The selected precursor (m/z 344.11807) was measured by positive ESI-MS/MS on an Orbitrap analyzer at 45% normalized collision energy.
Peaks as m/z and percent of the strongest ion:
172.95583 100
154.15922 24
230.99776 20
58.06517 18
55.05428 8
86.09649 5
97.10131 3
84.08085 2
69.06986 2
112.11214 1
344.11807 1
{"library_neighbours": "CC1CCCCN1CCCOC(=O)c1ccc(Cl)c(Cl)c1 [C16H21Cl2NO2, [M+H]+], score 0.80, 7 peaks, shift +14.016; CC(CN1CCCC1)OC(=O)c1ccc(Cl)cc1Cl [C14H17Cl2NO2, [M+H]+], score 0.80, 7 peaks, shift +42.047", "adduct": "[M+H]+", "formula": "C17H23Cl2NO2", "diagnostic_ions": "84.08085 = tetrahydropyridinium (piperidine type)", "groups": "ester; tertiary amine; benzene ring; piperidine; aryl chloride", "smiles": "CC(CN1C(C)CCCC1C)OC(=O)c1ccc(Cl)cc1Cl"}
